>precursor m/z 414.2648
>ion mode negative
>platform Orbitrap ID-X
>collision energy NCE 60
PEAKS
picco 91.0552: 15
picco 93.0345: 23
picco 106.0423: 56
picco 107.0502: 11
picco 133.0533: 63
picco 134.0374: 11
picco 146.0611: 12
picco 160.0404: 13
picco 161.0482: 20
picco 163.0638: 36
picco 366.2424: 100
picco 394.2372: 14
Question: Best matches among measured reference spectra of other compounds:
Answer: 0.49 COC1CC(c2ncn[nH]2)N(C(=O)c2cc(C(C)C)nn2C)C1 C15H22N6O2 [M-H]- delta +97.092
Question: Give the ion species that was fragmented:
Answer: [M-H]-
Question: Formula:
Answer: C25H37NO4
Question: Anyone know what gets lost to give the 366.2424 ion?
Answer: CH4O2
Question: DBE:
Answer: 8
Question: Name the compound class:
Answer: Benzene and substituted derivatives / Benzyl alcohols
Question: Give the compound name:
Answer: salmeterol
Question: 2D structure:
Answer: OCc1cc(C(O)CNCCCCCCOCCCCc2ccccc2)ccc1O
